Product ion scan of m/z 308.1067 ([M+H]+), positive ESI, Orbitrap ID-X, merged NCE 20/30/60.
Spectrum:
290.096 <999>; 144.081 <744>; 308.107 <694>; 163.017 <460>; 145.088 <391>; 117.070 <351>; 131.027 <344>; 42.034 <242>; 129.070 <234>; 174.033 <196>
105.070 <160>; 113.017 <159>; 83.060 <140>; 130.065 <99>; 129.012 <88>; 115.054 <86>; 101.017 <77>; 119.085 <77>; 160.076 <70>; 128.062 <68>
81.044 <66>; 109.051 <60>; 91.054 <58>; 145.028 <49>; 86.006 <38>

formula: C14H17N3O3S
smiles: Cn1cnc(S(=O)(=O)NCC2Cc3ccccc3CO2)c1
